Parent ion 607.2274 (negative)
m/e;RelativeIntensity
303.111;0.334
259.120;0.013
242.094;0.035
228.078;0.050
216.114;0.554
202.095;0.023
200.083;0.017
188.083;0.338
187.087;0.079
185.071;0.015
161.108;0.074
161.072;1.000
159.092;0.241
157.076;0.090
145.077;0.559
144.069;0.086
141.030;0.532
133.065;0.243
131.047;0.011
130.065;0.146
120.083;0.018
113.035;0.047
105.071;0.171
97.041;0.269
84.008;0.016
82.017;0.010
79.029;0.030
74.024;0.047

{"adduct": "[2M-H]-", "formula": "C14H16N4O4", "fragments": "188.083 C10H10N3O-, 187.087 C11H11N2O-, 105.071 C8H9-", "groups": "carboxylic acid; amide; benzene ring", "smiles": "C(NC(=O)Cn1c(=O)ncn1-c1cc(C)ccc1C)C(=O)O", "instrument": "Bruker timsTOF Pro 2", "collision_energy": "60 eV", "ccs": "232.9"}
